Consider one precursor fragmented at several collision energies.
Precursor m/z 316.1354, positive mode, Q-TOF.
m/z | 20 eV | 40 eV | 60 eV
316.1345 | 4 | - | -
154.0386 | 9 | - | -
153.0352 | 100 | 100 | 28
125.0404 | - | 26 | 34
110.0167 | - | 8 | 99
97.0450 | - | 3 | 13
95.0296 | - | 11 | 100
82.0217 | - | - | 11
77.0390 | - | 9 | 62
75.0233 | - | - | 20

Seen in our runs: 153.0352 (C8H6FO2+) tops the low-energy scan, 95.0296 (C6H4F+) tops the high-energy scan.
adduct: [M+H]+
formula: C18H18FNO3
smiles: COc1cccc(C2(NC(=O)c3cccc(OC)c3F)CC2)c1
